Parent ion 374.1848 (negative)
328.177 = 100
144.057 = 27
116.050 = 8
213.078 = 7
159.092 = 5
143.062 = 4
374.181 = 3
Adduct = [M+HCOO]-
Neutral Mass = 329.1852
Candidate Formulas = C17H23N5O2 (+4.3 ppm), C14H24F5N3 (-7.4 ppm), C16H27NO6 (+8.4 ppm); 24 CHNOPSFCl formulas within 10 ppm
Formula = C17H23N5O2
Fragments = 328.177 C17H22N5O2-; 213.078 C11H9N4O-; 159.092 C10H11N2-; 144.057 C8H6N3-; 143.062 C9H7N2-; 116.050 C8H6N-
Groups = urea; benzene ring
Smiles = CC(NC(=O)NCC1(C)CCCO1)c1ccc(-n2ccnn2)cc1
Instrument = Bruker timsTOF Pro 2
Collision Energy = 20/40/60 eV combined
Ccs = 265.4
